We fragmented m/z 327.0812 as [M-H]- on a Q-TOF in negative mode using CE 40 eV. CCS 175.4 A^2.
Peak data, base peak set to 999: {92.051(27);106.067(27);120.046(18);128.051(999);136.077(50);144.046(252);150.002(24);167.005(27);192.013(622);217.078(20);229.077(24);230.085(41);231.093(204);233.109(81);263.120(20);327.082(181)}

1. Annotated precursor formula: C17H15N2O3S-
2. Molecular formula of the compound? C17H16N2O3S
3. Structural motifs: methoxy; aniline nitrogen; sulfonamide; benzene ring; pyridine
4. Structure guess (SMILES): c1(S(=O)(=O)Nc2ccccc2COC)ccc2ncccc2c1
